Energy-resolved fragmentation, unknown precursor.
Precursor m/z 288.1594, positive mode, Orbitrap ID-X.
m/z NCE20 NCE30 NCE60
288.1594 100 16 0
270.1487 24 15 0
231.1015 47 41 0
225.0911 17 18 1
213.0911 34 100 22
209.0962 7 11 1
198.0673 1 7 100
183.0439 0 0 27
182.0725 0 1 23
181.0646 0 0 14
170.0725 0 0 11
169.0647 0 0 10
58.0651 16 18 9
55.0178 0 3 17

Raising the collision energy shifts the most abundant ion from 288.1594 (C17H22NO3+) to 198.0673 (C13H10O2+).
adduct: [M+H]+
fragments: 270.1487 C17H20NO2+, 231.1015 C14H15O3+, 225.0911 C15H13O2+, 213.0911 C14H13O2+, 209.0962 C15H13O+, 198.0673 C13H10O2+, 183.0439 C12H7O2+, 182.0725 C13H10O+
formula: C17H21NO3
class: Alkaloids and derivatives > Amaryllidaceae alkaloids > Galanthamine-type amaryllidaceae alkaloids
smiles: C12CC(O)C=CC13CCN(C)Cc1ccc(OC)c(c13)O2
name: galanthamine
